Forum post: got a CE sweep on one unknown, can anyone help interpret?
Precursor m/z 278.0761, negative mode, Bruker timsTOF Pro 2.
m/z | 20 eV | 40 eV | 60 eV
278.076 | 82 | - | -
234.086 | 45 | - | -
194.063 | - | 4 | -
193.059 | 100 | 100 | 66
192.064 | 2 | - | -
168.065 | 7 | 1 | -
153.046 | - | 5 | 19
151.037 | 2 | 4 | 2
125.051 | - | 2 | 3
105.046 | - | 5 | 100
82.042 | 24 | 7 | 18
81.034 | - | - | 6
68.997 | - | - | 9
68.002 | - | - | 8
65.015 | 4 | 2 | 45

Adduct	[M-H]-
Fragments	234.086 C9H11F3N3O-
Formula	C10H12F3N3O3
Smiles	CC(C)(CC(=O)Nc1cc(C(=O)O)[nH]n1)C(F)(F)F
Name	3-(4,4,4-trifluoro-3,3-dimethylbutanamido)-1H-pyrazole-5-carboxylic acid
